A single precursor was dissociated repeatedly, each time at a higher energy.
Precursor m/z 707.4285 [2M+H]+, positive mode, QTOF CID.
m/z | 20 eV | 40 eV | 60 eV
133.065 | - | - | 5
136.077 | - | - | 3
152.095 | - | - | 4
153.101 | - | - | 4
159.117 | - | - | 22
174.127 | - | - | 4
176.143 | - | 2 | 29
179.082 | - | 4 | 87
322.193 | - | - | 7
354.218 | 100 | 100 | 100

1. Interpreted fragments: 354.218 C21H28N3O2+; 179.082 C9H11N2O2+; 176.143 C12H18N+; 159.117 C12H15+
2. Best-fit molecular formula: C21H27N3O2
3. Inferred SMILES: COc1cnccc1C(C)NC(=O)N1CCCC1c1c(C)cccc1C
